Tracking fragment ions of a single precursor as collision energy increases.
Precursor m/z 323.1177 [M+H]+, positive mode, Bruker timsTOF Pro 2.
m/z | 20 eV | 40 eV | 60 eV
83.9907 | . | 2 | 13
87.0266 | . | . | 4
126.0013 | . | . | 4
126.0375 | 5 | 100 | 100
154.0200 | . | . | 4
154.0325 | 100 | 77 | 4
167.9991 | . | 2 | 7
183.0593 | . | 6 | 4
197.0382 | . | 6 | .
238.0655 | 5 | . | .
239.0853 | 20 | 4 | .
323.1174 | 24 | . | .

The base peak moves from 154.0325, C7H8NOS+, at the lowest energy to 126.0375, C6H8NS+, at the highest.
1. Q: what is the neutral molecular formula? C14H18N4O3S
2. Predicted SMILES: CCCc1ncc(C(=O)N2CCOCC2c2nnc(C)o2)s1
